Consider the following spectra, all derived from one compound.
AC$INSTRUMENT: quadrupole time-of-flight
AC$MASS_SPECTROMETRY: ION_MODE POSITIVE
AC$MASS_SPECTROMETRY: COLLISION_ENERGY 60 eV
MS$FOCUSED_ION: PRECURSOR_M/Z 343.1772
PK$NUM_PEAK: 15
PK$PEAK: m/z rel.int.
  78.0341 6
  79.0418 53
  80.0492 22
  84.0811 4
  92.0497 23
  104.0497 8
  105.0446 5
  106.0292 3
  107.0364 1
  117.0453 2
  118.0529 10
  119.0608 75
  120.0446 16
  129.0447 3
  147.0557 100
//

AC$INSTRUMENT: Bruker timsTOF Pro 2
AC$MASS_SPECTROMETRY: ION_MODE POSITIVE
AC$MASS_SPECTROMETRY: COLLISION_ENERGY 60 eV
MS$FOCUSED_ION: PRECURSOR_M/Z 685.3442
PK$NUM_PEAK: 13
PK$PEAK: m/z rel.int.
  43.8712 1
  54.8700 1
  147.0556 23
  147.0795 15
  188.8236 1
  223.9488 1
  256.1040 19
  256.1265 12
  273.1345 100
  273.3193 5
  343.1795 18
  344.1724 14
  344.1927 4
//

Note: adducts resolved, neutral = 342.1699 from 343.1772 as [M+H]+, 342.1685 from 685.3442 as [2M+H]+.
{"formula": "C18H22N4O3", "fragments": "from the [M+H]+ precursor, 147.0557 C8H7N2O+, 119.0608 C7H7N2+, 92.0497 C6H6N+, 80.0492 C5H6N+, 79.0418 C5H5N+", "smiles": "CC(C)C(=O)N1CCC(NC(=O)c2cc(-c3ccncc3)on2)CC1"}
